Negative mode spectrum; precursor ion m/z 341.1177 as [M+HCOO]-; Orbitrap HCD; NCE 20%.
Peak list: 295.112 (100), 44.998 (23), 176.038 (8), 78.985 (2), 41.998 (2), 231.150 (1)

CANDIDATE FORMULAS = C14H20N2O3S (+0.1 ppm), C12H14F2N6O (-0.7 ppm), C17H16F4 (+2.3 ppm), C9H21ClN6OS (+3.0 ppm), C11H21FN2O4S (-3.7 ppm); 15 CHNOPSFCl formulas within 5 ppm
FORMULA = C14H20N2O3S
FRAGMENTS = 295.112 C14H19N2O3S-; 176.038 C6H10NO3S-
GROUPS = amide, sulfone, secondary amine, benzene ring
SMILES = Cc1cccc(CNC2(C(N)=O)CCS(=O)(=O)CC2)c1
NAME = 4-{[(3-methylphenyl)methyl]amino}-1,1-dioxo-1lambda6-thiane-4-carboxamide
